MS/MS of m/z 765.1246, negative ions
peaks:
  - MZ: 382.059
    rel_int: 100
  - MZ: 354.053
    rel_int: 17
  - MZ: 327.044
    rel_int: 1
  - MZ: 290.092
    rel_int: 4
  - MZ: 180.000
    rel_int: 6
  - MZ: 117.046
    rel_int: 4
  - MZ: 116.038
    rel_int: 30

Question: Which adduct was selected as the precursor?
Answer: [2M-H]-
Question: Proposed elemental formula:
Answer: C15H12F3N5O2S
Question: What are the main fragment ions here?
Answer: 382.059 C15H11F3N5O2S-
Question: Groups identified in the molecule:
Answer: aniline nitrogen, sulfonamide, benzene ring, trifluoromethyl
Question: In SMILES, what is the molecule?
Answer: Cc1ccc(NS(=O)(=O)c2cccc(-n3cnnn3)c2)cc1C(F)(F)F
Question: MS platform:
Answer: Bruker timsTOF Pro 2
Question: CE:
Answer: 20/40/60 eV combined
Question: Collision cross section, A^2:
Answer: 256.8
